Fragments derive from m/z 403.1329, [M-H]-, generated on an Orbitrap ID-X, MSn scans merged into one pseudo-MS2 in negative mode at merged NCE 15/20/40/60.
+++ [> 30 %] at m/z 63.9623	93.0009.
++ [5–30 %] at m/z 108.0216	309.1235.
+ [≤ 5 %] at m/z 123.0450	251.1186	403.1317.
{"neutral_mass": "404.1406", "precursor_ion": "C20H23N2O5S-", "fragments": "309.1235 C18H17N2O3-, 123.0450 C7H7O2-, 108.0216 C6H4O2-, 93.0009 C2H5O2S-, 63.9623 O2S-", "formula": "C20H24N2O5S", "rdbe": "10", "groups": "amide, methoxy, aniline nitrogen, sulfonamide, benzene ring", "smiles": "CCS(=O)(=O)N1CCCc2cc(NC(=O)COc3ccccc3OC)ccc21"}
